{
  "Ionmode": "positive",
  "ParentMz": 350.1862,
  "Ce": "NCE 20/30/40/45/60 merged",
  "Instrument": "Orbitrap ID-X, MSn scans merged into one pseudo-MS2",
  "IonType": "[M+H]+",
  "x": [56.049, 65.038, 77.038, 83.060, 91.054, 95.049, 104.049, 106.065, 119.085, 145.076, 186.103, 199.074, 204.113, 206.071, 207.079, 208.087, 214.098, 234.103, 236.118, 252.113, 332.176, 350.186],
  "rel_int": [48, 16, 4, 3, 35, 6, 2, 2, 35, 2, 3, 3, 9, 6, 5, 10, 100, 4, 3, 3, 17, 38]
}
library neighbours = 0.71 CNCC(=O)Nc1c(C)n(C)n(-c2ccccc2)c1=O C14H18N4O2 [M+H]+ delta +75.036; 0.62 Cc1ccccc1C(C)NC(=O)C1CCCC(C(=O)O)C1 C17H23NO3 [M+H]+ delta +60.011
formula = C21H23N3O2
fragments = 332.176 C21H22N3O+, 214.098 C12H12N3O+, 208.087 C13H10N3+, 119.085 C9H11+, 56.049 C3H6N+
groups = amide, benzene ring, pyrazole
smiles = Cc1c(NC(=O)C(C)(C)c2ccccc2)c(=O)n(-c2ccccc2)n1C
